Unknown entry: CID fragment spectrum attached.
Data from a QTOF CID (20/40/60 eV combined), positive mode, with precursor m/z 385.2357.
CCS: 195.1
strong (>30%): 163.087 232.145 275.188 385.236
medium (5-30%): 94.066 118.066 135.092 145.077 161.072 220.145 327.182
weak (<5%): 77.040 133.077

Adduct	[M+H]+
Formula	C20H28N6O2
Smiles	Cc1ncc(C(=O)N2CCCN(Cc3noc(C4CC4)n3)CC2)c(C(C)C)n1
